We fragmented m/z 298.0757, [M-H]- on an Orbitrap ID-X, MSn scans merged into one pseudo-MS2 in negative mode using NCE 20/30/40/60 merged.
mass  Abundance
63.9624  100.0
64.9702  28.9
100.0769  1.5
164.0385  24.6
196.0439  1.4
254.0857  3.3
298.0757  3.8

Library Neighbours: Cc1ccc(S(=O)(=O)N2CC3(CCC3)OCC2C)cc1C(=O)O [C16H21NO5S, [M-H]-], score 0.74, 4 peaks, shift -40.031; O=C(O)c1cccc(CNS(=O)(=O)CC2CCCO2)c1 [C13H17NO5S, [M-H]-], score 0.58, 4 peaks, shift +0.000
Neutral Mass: 299.0827
Formula: C13H17NO5S
Fragments: 254.0857 C12H16NO3S-; 164.0385 C5H10NO3S-; 64.9702 HO2S-; 63.9624 O2S-
Smiles: Cc1c(C(=O)O)cccc1S(=O)(=O)N1CCOC(C)C1
